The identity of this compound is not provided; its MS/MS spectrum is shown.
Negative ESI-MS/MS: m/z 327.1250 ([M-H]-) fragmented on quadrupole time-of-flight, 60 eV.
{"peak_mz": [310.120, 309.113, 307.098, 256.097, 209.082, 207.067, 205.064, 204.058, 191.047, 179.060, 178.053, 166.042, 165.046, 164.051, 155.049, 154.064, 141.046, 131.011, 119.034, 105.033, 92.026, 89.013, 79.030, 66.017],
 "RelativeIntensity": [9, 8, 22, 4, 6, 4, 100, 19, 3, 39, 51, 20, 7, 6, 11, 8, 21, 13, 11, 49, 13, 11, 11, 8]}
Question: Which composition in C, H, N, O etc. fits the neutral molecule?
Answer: C20H16N4O
Question: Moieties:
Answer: amide, benzene ring, imidazole, pyrimidine
Question: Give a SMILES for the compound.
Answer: Cc1ccc(C(=O)Nc2c(-c3ccccc3)nc3ncccn23)cc1
